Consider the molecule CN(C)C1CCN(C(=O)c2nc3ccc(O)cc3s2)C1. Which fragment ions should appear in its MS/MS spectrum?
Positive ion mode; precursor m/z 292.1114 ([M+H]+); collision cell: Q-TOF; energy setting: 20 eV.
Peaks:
major: m/z 177.9965,247.0540,264.0807,292.1114
minor: m/z 70.0657,152.0181,179.9926,219.0227,249.0498
